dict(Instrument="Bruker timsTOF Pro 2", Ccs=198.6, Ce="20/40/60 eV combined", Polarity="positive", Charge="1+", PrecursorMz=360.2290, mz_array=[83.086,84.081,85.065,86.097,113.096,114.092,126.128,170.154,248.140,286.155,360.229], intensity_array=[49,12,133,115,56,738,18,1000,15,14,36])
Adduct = [M+H]+
Formula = C20H29N3O3
Groups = tertiary amine; benzene ring
Smiles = CCOc1ccc(-c2noc(CN(CC)C3CCOC(C)(C)C3)n2)cc1
